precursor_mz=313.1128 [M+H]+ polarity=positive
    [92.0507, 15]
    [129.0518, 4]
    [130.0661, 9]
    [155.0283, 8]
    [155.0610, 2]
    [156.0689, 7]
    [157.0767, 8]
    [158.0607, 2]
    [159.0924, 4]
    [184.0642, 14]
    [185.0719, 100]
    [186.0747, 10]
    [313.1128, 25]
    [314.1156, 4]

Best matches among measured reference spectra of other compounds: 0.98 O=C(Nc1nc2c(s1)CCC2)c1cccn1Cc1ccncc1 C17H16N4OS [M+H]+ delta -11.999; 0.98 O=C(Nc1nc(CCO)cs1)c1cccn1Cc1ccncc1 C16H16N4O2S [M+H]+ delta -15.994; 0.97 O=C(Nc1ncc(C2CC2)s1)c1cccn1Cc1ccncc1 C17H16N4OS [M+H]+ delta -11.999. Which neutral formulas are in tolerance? C16H16N4OS (+3.3 ppm), C8H20N6O3S2 (+5.4 ppm), C14H26Cl2OS (-8.4 ppm); 50 CHNOPSFCl formulas within 10 ppm. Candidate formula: C16H16N4OS. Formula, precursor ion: C16H17N4OS+. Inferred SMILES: CCc1cnc(NC(=O)c2cccn2Cc2ccncc2)s1. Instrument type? Bruker timsTOF Pro 2. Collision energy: 20/40/60 eV combined. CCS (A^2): 176.8.
